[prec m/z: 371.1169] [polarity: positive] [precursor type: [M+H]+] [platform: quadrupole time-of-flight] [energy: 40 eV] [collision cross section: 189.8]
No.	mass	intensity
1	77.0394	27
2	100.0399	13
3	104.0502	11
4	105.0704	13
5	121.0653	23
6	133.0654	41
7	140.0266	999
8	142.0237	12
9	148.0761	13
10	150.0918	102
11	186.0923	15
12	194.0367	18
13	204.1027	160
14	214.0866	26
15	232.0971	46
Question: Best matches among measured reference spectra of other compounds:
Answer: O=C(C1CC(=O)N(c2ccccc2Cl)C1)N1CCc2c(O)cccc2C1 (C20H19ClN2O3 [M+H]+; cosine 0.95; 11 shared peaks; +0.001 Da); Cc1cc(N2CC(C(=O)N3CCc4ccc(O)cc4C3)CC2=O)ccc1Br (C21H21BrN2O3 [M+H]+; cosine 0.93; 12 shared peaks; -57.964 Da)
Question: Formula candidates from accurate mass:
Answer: C14H23FO8S (-0.4 ppm), C20H19ClN2O3 (+3.3 ppm), C13H24ClFN4OS2 (+8.7 ppm); 126 CHNOPSFCl formulas within 10 ppm
Question: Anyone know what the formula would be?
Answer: C20H19ClN2O3
Question: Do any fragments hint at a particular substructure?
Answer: 77.0394 = phenyl
Question: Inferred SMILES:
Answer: O=C(C1CC(=O)N(c2ccccc2Cl)C1)N1CCc2ccc(O)cc2C1
Question: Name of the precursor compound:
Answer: 1-(2-chlorophenyl)-4-(7-hydroxy-1,2,3,4-tetrahydroisoquinoline-2-carbonyl)pyrrolidin-2-one
